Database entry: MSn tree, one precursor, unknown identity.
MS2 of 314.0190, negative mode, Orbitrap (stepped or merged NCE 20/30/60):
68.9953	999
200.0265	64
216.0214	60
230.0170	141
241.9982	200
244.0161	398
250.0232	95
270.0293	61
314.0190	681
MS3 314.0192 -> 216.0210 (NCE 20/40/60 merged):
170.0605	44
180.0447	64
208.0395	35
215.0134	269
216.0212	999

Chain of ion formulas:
C14H8ClF3NO2- -(C2HF3O)-> C12H7ClNO-
adduct: [M-H]-
formula: C14H9ClF3NO2
class: Benzoxazines
name: efavirenz
smiles: O=C1Nc2ccc(Cl)cc2C(C#CC2CC2)(C(F)(F)F)O1
main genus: Stachybotrys
